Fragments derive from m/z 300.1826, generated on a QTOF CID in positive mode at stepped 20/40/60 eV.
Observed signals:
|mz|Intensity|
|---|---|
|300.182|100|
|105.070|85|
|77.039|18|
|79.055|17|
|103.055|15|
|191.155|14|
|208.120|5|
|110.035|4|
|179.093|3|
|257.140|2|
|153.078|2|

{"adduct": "[M+H]+", "neutral_mass": "299.1746", "precursor_ion": "C16H22N5O+", "fragments": "191.155 C12H19N2+; 105.070 C8H9+; 103.055 C8H7+; 79.055 C6H7+; 77.039 C6H5+", "diagnostic_ions": "77.039 = phenyl", "formula": "C16H21N5O", "rdbe": "9", "groups": "amide; tertiary amine; benzene ring; piperazine", "smiles": "O=C(Cn1cncn1)N1CCN(CCc2ccccc2)CC1"}
